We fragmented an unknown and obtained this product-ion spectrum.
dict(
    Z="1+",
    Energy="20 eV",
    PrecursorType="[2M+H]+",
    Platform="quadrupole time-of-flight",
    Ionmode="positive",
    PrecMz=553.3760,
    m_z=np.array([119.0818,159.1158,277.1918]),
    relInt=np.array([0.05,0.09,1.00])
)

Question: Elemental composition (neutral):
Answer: C16H24N2O2
Question: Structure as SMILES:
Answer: N(C(=O)C(CN)OC)C(C)c1ccc2c(c1)CCCC2
